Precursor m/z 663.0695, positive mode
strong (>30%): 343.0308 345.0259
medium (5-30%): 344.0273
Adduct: [2M+Na]+
Formula: C12H14ClFN2O3S
Precursor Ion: C24H28Cl2F2N4NaO6S2+
Rdbe: 6
Instrument: Bruker timsTOF Pro 2
Collision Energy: 20 eV
Ccs: 245.8
